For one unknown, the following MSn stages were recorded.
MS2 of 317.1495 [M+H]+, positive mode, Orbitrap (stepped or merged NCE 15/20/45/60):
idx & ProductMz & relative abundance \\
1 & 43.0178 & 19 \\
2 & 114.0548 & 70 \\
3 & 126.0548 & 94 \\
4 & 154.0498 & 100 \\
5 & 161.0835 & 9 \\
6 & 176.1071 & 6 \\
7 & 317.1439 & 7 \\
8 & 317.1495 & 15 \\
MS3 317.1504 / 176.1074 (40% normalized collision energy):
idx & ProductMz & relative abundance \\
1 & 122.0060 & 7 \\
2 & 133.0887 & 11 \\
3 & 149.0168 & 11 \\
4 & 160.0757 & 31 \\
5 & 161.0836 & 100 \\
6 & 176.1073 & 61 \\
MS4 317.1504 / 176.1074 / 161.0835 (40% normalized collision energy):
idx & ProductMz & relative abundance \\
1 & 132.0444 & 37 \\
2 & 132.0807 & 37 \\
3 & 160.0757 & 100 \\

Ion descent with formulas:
C17H21N2O4+, minus C6H7NO3 gives C11H14NO+, minus CH3 gives C10H11NO+
{"formula": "C17H20N2O4", "smiles": "c1c(COCC(=O)N2CCCc3cccc(OC)c32)noc1C"}
